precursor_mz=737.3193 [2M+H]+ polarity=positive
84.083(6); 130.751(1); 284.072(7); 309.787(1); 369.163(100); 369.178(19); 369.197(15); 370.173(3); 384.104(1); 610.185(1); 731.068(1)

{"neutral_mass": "368.1570", "formula": "C18H25FN2O3S", "name": "N-cyclopentyl-1-[2-(4-fluorophenyl)acetyl]piperidine-3-sulfonamide", "smiles": "O=C(Cc1ccc(F)cc1)N1CCCC(S(=O)(=O)NC2CCCC2)C1", "instrument": "Bruker timsTOF Pro 2", "collision_energy": "20 eV", "ccs": "272.1"}
